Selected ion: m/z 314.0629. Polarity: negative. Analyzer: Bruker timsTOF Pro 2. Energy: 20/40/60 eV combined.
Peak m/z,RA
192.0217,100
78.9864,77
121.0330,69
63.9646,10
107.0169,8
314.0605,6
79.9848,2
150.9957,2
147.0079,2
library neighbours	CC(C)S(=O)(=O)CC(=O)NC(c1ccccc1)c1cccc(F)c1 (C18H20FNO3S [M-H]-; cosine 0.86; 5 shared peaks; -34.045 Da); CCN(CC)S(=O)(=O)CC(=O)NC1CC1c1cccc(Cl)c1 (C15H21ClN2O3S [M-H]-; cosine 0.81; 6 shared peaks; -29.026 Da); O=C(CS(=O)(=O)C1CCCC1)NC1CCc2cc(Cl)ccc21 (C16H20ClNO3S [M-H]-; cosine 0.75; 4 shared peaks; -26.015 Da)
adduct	[M-H]-
formula	C14H18ClNO3S
fragments	192.0217 C10H7ClNO-; 121.0330 C4H9O2S-; 78.9864 CH3O2S-
smiles	C(CC)S(=O)(=O)CC(=O)NC1CC1c1cccc(Cl)c1
